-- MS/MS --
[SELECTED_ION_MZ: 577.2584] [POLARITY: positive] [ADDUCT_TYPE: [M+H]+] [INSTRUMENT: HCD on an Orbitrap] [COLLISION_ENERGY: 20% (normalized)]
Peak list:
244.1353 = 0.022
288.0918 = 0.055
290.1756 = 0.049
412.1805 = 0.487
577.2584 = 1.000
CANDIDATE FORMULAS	C31H29FN10O (+0.2 ppm), C30H36N6O4S (-1.3 ppm), C21H36F4N6O8 (-3.4 ppm), C27H37ClF4N4O3 (+3.6 ppm); 247 CHNOPSFCl formulas within 5 ppm
FORMULA	C30H36N6O4S
NAME	IL-15-IN-1
SMILES	CCOC(=O)c1cccc(NC(=O)CCCCCCCSc2nnc(Cc3nn(C)c(=O)c4ccccc34)n2C)c1
